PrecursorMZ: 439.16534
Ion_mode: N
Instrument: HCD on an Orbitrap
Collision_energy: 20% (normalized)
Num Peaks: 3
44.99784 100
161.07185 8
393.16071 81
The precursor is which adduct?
[M+HCOO]-
Based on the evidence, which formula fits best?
C18H26N4O4S
Tentative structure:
Cc1nn(CCNC(=O)C2CCN(S(C)(=O)=O)CC2)c(C)c1-c1ccco1
